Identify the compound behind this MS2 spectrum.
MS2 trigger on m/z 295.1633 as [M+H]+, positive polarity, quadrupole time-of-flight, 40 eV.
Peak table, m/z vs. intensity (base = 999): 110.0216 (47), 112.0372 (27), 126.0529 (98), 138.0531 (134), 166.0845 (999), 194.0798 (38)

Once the [M+H]+ adduct is accounted for, M = 295.1633 - 1.0073 = 294.1560 Da.
We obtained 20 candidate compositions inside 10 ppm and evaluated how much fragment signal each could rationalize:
C13H21F3N2O2 +1.7 ppm, 100%
C11H18N8O2 +2.6 ppm, 100%
C9H23N6O3P -3.1 ppm, 97%
C10H23ClN6O2 -3.7 ppm, 100%
Fragment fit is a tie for C13H21F3N2O2 and C11H18N8O2. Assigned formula C13H21F3N2O2 (+1.7 ppm, RDBE 3).
Annotated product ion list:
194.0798 C8H11F3NO+, loss of C5H11NO
166.0845 C7H11F3N+, loss of C6H11NO2
138.0531 C5H7F3N+, loss of C8H15NO2
126.0529 C4H7F3N+, loss of C9H15NO2
110.0216 C3H3F3N+, loss of C10H19NO2
Observed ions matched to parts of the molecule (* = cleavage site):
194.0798 *C(=O)C1CCCN(CC(F)(F)F)C1
166.0845 *C1CCCN(CC(F)(F)F)C1
In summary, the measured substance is CC1(O)CC(NC(=O)C2CCCN(CC(F)(F)F)C2)C1, of composition C13H21F3N2O2.
